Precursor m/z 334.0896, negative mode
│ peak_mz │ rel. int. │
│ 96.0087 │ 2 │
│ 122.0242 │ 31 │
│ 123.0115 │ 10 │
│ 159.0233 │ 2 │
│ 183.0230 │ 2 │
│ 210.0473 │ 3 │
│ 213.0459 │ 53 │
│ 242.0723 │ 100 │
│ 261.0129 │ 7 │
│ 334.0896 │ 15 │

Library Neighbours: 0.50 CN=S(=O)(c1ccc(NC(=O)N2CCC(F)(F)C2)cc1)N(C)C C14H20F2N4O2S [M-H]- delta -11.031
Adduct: [M-H]-
Candidate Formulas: C8H17F3N5O4P (-0.4 ppm), C12H21N3O4S2 (-1.4 ppm), C9H19F2N3O6S (+1.8 ppm), C17H19Cl2N3 (+3.8 ppm), C18H11F2N5 (-4.1 ppm); 40 CHNOPSFCl formulas within 5 ppm
Formula: C12H21N3O4S2
Smiles: CN=S(=O)(c1ccc(NS(=O)(=O)CCOC)cc1)N(C)C
Instrument: Orbitrap ID-X
Collision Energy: NCE 30
